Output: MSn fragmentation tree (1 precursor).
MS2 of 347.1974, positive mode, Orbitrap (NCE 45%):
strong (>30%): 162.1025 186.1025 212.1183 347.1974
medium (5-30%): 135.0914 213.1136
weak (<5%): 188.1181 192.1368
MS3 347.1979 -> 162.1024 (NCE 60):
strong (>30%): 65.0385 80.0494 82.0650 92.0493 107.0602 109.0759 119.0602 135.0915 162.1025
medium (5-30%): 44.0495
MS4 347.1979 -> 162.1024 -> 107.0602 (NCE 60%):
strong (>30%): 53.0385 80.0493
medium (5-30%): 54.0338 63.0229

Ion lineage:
C20H23N6+ -(C11H11N3)-> C9H12N3+ -(C3H5N)-> C6H7N2+
Question: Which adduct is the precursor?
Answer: [M+H]+
Question: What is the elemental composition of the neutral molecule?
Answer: C20H22N6
Question: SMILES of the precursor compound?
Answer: Cc1nc2ccccc2nc1N1CCN(c2ncnc3c2CCC3)CC1
